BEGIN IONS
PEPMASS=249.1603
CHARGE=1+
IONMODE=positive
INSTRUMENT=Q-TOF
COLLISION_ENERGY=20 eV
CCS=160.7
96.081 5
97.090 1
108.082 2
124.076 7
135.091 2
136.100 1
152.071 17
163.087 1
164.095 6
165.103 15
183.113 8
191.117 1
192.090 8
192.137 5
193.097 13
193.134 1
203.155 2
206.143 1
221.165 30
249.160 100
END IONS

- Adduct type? [M+H-H2O]+
- Monoisotopic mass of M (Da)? 266.1630
- Proposed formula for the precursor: C14H21N2O2+
- MS2 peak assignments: 221.165 C13H21N2O+; 193.097 C10H13N2O2+; 183.113 C9H15N2O2+; 165.103 C9H13N2O+; 152.071 C8H10NO2+
- Fragment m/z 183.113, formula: C9H15N2O2+
- Determine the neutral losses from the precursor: CO (carbon monoxide) to 221.165; C4H8 (butene) to 193.097
- Which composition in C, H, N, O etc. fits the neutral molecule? C14H22N2O3
- Sum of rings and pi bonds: 5
- What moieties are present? amide, alcohol
- Identity: 5-tert-butyl-N-[(1R,2R)-2-hydroxycyclopentyl]-N-methyl-1,2-oxazole-3-carboxamide
- Connectivity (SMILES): c1(C(C)(C)C)cc(C(=O)N(C)C2CCCC2O)no1
